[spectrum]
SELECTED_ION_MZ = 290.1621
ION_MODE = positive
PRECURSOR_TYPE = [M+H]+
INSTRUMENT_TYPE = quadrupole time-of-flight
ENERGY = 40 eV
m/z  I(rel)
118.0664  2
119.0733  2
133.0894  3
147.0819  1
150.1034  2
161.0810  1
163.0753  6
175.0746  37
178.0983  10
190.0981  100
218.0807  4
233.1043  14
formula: C14H19N5O2
smiles: Cc1nc2c(c(C)c1CNC(=O)NC1CC1)c(=O)[nH]n2C
